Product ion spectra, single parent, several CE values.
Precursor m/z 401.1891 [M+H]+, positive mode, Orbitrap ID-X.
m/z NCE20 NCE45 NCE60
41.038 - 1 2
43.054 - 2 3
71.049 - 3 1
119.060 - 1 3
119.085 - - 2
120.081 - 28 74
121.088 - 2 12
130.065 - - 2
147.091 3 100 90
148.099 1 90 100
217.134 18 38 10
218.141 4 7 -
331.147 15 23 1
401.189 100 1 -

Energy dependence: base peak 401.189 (C22H29N2O3S+) at low CE -> 148.099 (C9H12N2+) at high CE.
Interpreted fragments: 331.147 C18H23N2O2S+, 217.134 C13H17N2O+, 148.099 C9H12N2+, 147.091 C9H11N2+, 121.088 C8H11N+, 120.081 C8H10N+. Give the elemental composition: C22H28N2O3S. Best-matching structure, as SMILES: Cc1cc(C)c(S(=O)(=O)Nc2ccc3c(c2)N(C(=O)C(C)C)CCC3)cc1C.
